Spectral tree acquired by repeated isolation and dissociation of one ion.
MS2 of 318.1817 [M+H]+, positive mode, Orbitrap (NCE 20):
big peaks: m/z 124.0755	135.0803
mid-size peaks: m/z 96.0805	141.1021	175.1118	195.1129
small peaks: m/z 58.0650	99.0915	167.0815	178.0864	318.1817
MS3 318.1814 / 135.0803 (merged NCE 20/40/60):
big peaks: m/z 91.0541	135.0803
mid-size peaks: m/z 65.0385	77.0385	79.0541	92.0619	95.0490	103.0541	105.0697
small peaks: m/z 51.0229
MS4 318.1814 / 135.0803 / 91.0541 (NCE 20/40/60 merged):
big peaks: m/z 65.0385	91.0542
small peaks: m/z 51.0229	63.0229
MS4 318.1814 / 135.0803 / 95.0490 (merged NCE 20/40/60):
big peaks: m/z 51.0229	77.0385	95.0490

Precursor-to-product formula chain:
C17H24N3O3+, minus C8H13N3O2 gives C9H11O+, minus C2H4O gives C7H7+
C17H24N3O3+, minus C8H13N3O2 gives C9H11O+, minus C3H4 gives C6H7O+
1. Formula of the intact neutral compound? C17H23N3O3
2. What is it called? 3-(1-cyclopropyl-5-oxopyrrolidin-3-yl)-1-[(3-methoxy-5-methylphenyl)methyl]urea
3. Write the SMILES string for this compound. COc1cc(C)cc(CNC(=O)NC2CC(=O)N(C3CC3)C2)c1
